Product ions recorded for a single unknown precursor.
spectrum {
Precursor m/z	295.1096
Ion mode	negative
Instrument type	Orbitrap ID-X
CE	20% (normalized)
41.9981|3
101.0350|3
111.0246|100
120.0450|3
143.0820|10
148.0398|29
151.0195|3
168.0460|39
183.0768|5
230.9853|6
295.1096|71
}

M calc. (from [M-H]-): 295.1096 + 1.0073 = 296.1169 Da
Within 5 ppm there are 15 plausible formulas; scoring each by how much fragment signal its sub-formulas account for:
C14H17FN2O4 -1.2 ppm, 97%
C9H18ClFN6O2 +1.7 ppm, 60%
C8H18FN6O3P +2.3 ppm, 81%
Fragment-based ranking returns C14H17FN2O4; error = -1.2 ppm, RDBE = 7.
Fragments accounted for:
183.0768 C8H11N2O3-, loss of C6H5FO
148.0398 C8H6NO2-, loss of C6H10FNO2
143.0820 C6H11N2O2-, loss of C8H5FO2
111.0246 C6H4FO-, loss of C8H12N2O3
Substructures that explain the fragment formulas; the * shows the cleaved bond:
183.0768 *CC(=O)N1CCC(O)(C(N)=O)CC1
143.0820 *N1CCC(O)(C(N)=O)CC1
111.0246 *Oc1ccccc1F
Result: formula C14H17FN2O4, SMILES NC(=O)C1(O)CCN(C(=O)COc2ccccc2F)CC1
